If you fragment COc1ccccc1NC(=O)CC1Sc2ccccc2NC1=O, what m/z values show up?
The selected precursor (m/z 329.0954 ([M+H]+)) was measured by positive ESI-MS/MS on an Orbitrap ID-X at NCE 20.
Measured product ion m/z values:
strong (>30%): 206.0267 [C10H8NO2S+]
medium (5-30%): 124.0753 [C7H10NO+] 164.0161 [C8H6NOS+]
